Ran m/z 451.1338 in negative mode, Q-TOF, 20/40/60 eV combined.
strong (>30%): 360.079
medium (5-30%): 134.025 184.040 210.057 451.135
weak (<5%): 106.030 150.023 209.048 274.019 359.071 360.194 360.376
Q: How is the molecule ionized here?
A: [M-H]-
Q: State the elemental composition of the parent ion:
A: C24H23N2O5S-
Q: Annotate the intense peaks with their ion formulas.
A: 360.079 C17H16N2O5S-; 210.057 C13H8NO2-; 134.025 C7H4NO2-
Q: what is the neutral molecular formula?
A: C24H24N2O5S
Q: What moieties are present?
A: amide; sulfonamide; benzene ring; morpholine
Q: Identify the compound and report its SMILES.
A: c1cc(OCc2ccccc2)ccc1NC(=O)c1cccc(S(=O)(=O)N2CCOCC2)c1
Q: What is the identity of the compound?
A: N-[4-(benzyloxy)phenyl]-3-(morpholine-4-sulfonyl)benzamide
